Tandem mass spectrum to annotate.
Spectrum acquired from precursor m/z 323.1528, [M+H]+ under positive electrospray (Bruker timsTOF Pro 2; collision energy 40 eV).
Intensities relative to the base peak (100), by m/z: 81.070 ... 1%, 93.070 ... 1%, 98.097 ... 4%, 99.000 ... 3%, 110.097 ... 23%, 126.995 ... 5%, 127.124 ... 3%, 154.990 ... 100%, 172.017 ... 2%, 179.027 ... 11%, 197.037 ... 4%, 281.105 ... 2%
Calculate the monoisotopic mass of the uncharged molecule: 322.1448. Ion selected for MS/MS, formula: C17H24ClN2O2+. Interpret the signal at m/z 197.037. C10H10ClO2+. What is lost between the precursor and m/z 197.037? C7H14N2. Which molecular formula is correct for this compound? C17H23ClN2O2. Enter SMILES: CC(C)Oc1ccc(Cl)cc1C(=O)NC1CC12CCNCC2.
